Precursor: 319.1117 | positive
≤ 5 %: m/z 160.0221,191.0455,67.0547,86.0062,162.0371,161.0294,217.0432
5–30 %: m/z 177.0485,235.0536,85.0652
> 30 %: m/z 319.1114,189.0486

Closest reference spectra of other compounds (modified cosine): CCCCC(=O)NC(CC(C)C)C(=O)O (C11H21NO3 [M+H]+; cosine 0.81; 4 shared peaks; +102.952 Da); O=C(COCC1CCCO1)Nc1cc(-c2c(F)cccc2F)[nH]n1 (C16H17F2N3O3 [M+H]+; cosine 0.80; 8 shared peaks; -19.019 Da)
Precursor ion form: [M+H]+
Chemical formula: C16H18N2O3S
Canonical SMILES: O=C(COCC1CCCO1)Nc1cc(-c2ccccc2)ns1
MS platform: Bruker timsTOF Pro 2
Which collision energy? stepped 20/40/60 eV
Collision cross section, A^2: 173.3
